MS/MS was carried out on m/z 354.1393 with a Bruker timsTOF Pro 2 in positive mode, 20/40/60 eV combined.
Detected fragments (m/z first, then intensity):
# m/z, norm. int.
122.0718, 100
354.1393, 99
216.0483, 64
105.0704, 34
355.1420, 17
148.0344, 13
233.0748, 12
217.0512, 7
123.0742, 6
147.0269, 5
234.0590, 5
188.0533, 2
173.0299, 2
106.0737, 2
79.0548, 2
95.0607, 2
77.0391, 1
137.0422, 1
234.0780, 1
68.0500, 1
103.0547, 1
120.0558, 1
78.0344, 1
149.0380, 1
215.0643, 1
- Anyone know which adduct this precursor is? [M+H]+
- Neutral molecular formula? C18H19N5OS
- Deduced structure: Cc1ccc(Cc2nc(C(=O)NC3CCCn4ncnc43)cs2)cc1
